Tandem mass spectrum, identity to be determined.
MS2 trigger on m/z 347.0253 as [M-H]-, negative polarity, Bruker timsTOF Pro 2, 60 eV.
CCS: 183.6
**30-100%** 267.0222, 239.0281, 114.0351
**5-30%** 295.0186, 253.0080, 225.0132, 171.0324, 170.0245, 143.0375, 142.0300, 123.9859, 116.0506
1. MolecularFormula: C16H13ClN2O3S
2. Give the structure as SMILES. COc1cc(C=C(C)c2nc3sccc3c(=O)[nH]2)cc(Cl)c1O
